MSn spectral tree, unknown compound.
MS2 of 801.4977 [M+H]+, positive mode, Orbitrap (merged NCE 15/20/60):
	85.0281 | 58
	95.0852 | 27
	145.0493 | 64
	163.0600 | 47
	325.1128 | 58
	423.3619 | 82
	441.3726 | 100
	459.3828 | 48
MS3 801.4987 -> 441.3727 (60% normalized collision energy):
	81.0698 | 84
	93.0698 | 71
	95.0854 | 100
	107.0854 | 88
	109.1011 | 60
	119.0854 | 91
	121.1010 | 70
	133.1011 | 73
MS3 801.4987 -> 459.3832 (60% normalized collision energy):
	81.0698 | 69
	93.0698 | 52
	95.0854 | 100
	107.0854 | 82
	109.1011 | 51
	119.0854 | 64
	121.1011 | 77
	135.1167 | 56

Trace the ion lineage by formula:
C42H73O14+ -(C12H24O12)-> C30H49O2+
C42H73O14+ -(C12H22O11)-> C30H51O3+
1. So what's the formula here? C42H72O14
2. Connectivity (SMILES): C1(O)C(CO)OC(OC(CCC(C)C2CCC3(C)C4CC=C5C(CCC(O)C5(C)C)C4(C)C(O)CC23C)C(C)(C)O)C(OC2OC(CO)C(O)C(O)C2O)C1O
3. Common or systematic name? Mogroside II-A
